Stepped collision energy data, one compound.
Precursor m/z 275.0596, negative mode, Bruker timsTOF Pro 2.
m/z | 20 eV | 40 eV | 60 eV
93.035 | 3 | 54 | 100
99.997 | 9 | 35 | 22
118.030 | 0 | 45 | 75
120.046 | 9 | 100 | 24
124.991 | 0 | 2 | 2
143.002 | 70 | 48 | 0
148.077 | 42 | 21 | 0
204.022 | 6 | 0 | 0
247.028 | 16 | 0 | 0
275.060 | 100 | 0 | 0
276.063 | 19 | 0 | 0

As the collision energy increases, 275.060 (C14H12ClN2O2-) gives way to 93.035 (C6H5O-) as the dominant ion.
What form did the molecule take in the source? [M-H]-. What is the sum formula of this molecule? C14H13ClN2O2. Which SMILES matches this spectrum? O1CCC(NC(=O)c2cc(Cl)c[nH]2)c2ccccc21.
